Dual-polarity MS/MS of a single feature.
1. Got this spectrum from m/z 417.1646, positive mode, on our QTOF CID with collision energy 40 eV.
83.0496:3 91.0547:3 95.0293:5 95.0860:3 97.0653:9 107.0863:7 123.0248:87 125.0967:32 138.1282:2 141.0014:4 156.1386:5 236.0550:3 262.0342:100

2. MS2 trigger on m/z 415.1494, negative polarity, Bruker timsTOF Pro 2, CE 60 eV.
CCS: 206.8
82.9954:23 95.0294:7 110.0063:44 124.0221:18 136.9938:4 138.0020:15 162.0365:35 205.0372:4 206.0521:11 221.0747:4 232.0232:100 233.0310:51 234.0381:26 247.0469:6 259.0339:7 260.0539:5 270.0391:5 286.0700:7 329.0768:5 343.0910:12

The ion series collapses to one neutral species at 416.1573 from 417.1646 as [M+H]+; 416.1567 from 415.1494 as [M-H]-.
- Formula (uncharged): C22H25FN2O3S
- Major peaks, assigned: from the [M+H]+ precursor, 262.0342 C13H9FNO2S+; 156.1386 C9H18NO+; 125.0967 C8H13O+; 123.0248 C7H4FO+; 97.0653 C6H9O+
- Output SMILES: C(=O)(c1sc(NC(=O)c2cccc(F)c2)cc1C)N(C)C1C2CCOC2C1(C)C
- What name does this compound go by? N-{7,7-dimethyl-2-oxabicyclo[3.2.0]heptan-6-yl}-5-(3-fluorobenzamido)-N,3-dimethylthiophene-2-carboxamide
